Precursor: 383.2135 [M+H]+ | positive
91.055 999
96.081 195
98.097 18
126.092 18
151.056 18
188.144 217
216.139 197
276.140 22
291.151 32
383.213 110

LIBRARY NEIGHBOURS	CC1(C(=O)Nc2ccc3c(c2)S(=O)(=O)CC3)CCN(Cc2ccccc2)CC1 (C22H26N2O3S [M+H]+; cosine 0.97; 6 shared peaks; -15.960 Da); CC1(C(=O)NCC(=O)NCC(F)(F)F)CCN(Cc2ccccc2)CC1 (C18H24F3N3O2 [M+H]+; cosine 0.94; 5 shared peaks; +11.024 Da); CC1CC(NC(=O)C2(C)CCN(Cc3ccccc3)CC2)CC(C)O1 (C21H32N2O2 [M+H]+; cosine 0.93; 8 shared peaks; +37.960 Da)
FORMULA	C23H27FN2O2
FRAGMENTS	291.151 C16H20FN2O2+; 216.139 C14H18NO+; 188.144 C13H18N+; 96.081 C6H10N+; 91.055 C7H7+
GROUPS	amide, tertiary amine, benzene ring, piperidine, aryl fluoride
SMILES	O1CC(NC(=O)C2(C)CCN(Cc3ccccc3)CC2)Cc2cc(F)ccc21
INSTRUMENT	Bruker timsTOF Pro 2
COLLISION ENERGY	40 eV
CCS	193.2
